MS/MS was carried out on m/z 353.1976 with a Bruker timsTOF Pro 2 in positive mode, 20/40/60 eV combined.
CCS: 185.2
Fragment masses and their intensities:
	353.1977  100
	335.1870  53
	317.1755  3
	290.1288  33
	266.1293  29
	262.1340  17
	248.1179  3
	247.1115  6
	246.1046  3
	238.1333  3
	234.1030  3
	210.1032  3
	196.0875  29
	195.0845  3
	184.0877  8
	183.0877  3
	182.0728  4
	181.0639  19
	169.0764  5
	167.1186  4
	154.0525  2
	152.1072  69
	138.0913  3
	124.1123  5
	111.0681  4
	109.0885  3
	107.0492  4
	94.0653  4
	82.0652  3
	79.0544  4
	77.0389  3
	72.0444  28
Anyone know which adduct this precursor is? [M+H]+
exact_mass_neutral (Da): 352.1899
Parent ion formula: C20H25N4O2+
Fragment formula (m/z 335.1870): C20H23N4O+
So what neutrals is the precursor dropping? H2O (water) to 335.1870
Suggest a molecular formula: C20H24N4O2
Tentative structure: OC1(CC(=O)N(C)C)CCCN(c2c(C#N)cnc3ccc(C)cc23)C1
